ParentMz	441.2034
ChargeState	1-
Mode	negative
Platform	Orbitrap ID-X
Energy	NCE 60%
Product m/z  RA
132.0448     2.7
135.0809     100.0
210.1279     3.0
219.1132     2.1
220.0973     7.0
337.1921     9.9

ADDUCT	[M+HCOO]-
NEUTRAL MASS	396.2049
FORMULA	C23H28N2O4
GROUPS	amide, benzene ring
SMILES	CC(C)c1ccccc1OCC(=O)Nc1ccc(C(=O)NCC2CCCO2)cc1
